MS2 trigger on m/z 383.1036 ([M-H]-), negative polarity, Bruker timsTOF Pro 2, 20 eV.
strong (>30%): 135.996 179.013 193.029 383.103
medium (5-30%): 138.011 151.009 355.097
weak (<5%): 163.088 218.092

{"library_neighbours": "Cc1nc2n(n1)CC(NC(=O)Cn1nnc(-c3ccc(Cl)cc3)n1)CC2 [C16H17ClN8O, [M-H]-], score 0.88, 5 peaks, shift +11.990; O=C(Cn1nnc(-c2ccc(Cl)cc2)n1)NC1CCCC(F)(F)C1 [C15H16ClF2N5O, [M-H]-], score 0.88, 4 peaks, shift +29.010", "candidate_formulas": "C18H17ClN6O2 (+1.9 ppm), C12H19ClF2N6O4 (-4.1 ppm), C11H20N4O11 (-5.2 ppm), C8H20F4N8OS2 (-7.5 ppm), C17H24ClF3O2S (-7.5 ppm); 157 CHNOPSFCl formulas within 10 ppm", "formula": "C18H17ClN6O2", "fragments": "193.029 C8H6ClN4-, 179.013 C7H4ClN4-, 163.088 C9H11N2O-", "smiles": "CN(C)C(=O)c1ccc(NC(=O)Cn2nnc(-c3cccc(Cl)c3)n2)cc1"}
